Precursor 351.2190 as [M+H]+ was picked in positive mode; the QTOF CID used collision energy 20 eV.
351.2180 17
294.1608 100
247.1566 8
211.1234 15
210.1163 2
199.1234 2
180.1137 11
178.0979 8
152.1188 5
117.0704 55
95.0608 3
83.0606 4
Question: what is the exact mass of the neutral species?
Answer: 350.2107
Question: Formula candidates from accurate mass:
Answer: C18H35FOS2 (+1.1 ppm), C13H28ClFN8 (+2.2 ppm), C21H26N4O (+3.0 ppm), C15H31FN4O2S (-9.9 ppm); 27 CHNOPSFCl formulas within 10 ppm
Question: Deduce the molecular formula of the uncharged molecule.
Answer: C21H26N4O
Question: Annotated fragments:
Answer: 294.1608 C18H20N3O+; 247.1566 C13H19N4O+; 211.1234 C14H15N2+; 180.1137 C9H14N3O+; 117.0704 C9H9+
Question: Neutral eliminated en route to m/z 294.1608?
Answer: C3H7N
Question: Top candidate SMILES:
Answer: Cn1ccnc1C1C(NCC=Cc2ccccc2)CCC(=O)N1C1CC1
